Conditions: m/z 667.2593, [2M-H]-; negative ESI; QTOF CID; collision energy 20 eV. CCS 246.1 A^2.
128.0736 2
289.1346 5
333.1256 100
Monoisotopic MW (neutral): 334.1329. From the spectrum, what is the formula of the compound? C17H19FN2O4. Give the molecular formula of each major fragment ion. 333.1256 C17H18FN2O4-. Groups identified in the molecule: carboxylic acid; amide; lactam; benzene ring; aryl fluoride. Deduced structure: CC(C(=O)O)N(C(=O)C1CCN(c2ccc(F)cc2)C1=O)C1CC1.
